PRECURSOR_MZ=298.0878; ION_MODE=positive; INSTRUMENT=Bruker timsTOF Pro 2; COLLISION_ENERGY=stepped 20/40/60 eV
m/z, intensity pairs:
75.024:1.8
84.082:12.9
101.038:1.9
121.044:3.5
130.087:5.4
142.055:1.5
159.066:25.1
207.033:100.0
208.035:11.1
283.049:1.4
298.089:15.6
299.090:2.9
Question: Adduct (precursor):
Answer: [M+Na]+
Question: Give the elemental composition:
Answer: C15H17NO2S
Question: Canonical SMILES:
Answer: CCOc1cccc(CS(=O)Cc2ccccc2)n1
